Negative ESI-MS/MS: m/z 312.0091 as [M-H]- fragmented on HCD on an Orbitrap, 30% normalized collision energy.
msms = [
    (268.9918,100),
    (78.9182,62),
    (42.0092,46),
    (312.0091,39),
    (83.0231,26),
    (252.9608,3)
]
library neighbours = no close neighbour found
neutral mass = 313.0174
formula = C10H12BrN5O2
smiles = COc1cc(CNc2nn[nH]n2)cc(Br)c1OC
